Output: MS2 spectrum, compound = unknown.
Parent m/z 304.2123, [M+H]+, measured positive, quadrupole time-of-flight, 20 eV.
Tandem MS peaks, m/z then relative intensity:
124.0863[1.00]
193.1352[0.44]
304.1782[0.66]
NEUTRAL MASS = 303.2059
PRECURSOR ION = C16H26N5O+
FRAGMENTS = 193.1352 C11H17N2O+, 124.0863 C6H10N3+
FORMULA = C16H25N5O
RDBE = 7
GROUPS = secondary amine; imidazole; pyrazole
SMILES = Cc1nn(C)c(C)c1C1OCCC1CNCc1nccn1C
